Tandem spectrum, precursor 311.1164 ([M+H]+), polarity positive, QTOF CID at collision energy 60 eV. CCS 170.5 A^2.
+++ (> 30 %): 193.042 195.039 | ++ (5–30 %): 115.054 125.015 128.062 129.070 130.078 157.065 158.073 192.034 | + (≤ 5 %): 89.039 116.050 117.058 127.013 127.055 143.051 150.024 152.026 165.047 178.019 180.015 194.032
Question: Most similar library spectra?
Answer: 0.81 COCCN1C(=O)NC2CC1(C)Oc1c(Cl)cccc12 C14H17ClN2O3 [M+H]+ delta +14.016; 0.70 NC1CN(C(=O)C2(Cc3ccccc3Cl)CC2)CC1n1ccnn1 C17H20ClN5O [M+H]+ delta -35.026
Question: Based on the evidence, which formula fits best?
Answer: C15H19ClN2O3
Question: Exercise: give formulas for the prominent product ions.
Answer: 193.042 C11H10ClO+, 192.034 C11H9ClO+, 157.065 C11H9O+, 130.078 C10H10+, 129.070 C10H9+, 128.062 C10H8+, 125.015 C7H6Cl+, 115.054 C9H7+
Question: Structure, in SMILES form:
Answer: C12CC(C)(Oc3cc(C)c(Cl)cc31)N(CCCO)C(=O)N2
